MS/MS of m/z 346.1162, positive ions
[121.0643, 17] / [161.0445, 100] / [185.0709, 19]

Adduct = [M+Na]+
Formula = C18H17N3O3
Fragments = 185.0709 C11H9N2O+, 161.0445 C7H8NNaO2+
Smiles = c1ccc2cccnc2c1NC(=O)COc1cn(C)c(C)cc1=O
Instrument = Orbitrap ID-X
Collision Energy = NCE 60%
